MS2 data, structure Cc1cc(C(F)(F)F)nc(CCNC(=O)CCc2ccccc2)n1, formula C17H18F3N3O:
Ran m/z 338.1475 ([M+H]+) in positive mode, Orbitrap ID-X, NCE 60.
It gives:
(54.0336,2%) | (79.0538,2%) | (91.0538,12%) | (105.0694,61%) | (119.0600,7%) |
(167.0612,3%) | (169.0570,3%) | (175.0674,3%) | (177.0630,60%) | (187.0674,23%) |
(189.0630,100%)
